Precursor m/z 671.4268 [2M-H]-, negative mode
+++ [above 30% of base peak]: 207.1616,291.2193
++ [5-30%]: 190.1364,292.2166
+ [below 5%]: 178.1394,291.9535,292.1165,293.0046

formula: C17H28N4O3
fragments: 291.2193 C16H27N4O-, 207.1616 C11H19N4-, 190.1364 C11H16N3-
rdbe: 6
groups: carboxylic acid, amide, piperidine
smiles: CC(C)c1nc(CC2CCN(C(=O)C(C(=O)O)C(C)C)CC2)n[nH]1
instrument: Bruker timsTOF Pro 2
collision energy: 60 eV
ccs: 278.2
